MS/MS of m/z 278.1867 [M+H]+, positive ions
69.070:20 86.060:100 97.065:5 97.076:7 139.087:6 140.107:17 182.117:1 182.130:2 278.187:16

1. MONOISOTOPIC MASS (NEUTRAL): 277.1790
2. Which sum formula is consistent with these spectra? C15H23N3O2
3. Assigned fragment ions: 140.107 C8H14NO+, 139.087 C7H11N2O+, 97.076 C5H9N2+, 97.065 C6H9O+, 86.060 C4H8NO+, 69.070 C5H9+
4. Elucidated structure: Cc1n[nH]c(C)c1C1COCCN1C(=O)C1CCCC1
5. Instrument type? Orbitrap ID-X
6. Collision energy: NCE 30
